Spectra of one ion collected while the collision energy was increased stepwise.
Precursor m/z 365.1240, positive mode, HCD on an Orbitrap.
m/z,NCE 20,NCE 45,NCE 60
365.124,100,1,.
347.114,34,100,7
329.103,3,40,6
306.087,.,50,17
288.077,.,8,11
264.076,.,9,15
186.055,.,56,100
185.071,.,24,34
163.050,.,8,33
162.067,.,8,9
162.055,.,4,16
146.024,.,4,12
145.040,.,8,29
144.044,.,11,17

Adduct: [M+H]+
Fragments: 347.114 C19H15N4O3+, 329.103 C19H13N4O2+, 288.077 C17H10N3O2+
Formula: C19H16N4O4
Class: Benzenoids > Benzene and substituted derivatives > Benzoic acids and derivatives
Smiles: Cc1cc(Nc2ccccc2C(=O)O)nc(Nc2ccc(C(=O)O)cc2)n1
Name: Bisanilinopyrimidine, 3k
